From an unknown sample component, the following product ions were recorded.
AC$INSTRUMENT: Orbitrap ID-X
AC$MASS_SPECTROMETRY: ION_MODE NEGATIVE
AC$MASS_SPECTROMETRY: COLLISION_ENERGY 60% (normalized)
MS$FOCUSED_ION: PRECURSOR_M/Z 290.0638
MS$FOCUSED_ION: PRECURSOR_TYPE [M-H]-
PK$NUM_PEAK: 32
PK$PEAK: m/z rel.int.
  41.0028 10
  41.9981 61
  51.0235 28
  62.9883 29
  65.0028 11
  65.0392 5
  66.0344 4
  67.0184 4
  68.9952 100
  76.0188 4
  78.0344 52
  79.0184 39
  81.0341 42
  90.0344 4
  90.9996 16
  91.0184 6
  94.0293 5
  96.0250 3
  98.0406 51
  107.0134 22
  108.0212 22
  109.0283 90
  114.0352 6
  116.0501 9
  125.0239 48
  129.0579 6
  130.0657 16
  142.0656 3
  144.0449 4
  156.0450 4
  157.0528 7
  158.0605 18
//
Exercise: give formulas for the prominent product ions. 125.0239 C6H5O3-; 81.0341 C5H5O-; 78.0344 C5H4N-; 68.9952 CF3-; 41.9981 CNO-. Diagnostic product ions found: 41.9981 = cyanate. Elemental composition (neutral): C12H12F3NO4. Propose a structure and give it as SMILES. Cc1ccc(C(=O)N2CCC(C(=O)O)(C(F)(F)F)C2)o1.
